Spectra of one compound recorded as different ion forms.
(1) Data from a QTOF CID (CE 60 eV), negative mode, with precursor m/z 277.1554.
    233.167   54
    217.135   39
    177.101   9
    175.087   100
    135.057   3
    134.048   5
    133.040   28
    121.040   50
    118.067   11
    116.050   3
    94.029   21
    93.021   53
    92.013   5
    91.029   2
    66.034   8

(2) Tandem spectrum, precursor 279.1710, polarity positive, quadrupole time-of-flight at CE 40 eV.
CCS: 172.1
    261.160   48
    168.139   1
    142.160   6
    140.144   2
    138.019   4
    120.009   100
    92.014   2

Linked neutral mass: 278.1627 from 277.1554 as [M-H]-, 278.1637 from 279.1710 as [M+H]+
{"formula": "C15H22N2O3", "fragments": "from the [M+H]+ precursor, 261.160 C15H21N2O2+, 142.160 C9H20N+, 138.019 C6H4NO3+, 120.009 C6H2NO2+", "smiles": "CC(C)(C)C1CCN(C(=O)c2c[nH]c(C(=O)O)c2)CC1"}
